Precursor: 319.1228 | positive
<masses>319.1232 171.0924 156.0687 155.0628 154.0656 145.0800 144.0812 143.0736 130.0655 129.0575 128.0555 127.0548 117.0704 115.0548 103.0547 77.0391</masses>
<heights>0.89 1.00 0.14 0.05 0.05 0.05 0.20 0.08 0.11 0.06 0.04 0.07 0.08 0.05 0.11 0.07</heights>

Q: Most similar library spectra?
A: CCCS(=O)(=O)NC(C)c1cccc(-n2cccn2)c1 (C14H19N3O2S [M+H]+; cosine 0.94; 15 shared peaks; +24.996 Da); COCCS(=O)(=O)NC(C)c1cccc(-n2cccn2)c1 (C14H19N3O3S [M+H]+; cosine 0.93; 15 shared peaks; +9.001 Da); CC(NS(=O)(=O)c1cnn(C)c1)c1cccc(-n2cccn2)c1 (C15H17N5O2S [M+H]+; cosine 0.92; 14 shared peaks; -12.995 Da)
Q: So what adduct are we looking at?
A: [M+H]+
Q: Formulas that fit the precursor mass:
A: C10H21F2N2O5P (-0.3 ppm), C15H18N4O2S (+1.5 ppm), C13H20FN2O4P (+3.3 ppm), C12H17ClF2N6 (-5.0 ppm); 60 CHNOPSFCl formulas within 10 ppm
Q: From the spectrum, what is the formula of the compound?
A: C15H18N4O2S
Q: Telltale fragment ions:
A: 77.0391 = phenyl
Q: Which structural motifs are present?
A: nitrile; sulfonamide; benzene ring; pyrazole
Q: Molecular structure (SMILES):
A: CC(NS(=O)(=O)CCCC#N)c1cccc(-n2cccn2)c1
Q: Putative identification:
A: 3-cyano-N-{1-[3-(1H-pyrazol-1-yl)phenyl]ethyl}propane-1-sulfonamide
Q: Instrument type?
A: Bruker timsTOF Pro 2
Q: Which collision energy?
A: stepped 20/40/60 eV
Q: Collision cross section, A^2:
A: 166.9
